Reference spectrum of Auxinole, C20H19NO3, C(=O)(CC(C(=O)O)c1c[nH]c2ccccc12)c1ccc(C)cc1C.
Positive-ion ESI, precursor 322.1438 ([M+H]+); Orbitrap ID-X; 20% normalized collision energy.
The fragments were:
118.0653 = 0.02 = C8H8N+
133.0649 = 1.00 = C9H9O+
174.0553 = 0.34 = C10H8NO2+
